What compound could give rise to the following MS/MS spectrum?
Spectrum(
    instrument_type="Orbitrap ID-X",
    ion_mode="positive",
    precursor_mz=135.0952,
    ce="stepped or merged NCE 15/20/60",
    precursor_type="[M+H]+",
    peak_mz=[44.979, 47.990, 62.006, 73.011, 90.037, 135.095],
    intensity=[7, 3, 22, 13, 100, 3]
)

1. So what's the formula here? C5H14N2S
2. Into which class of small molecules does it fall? Amines
3. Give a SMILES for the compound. NCCCNCCS
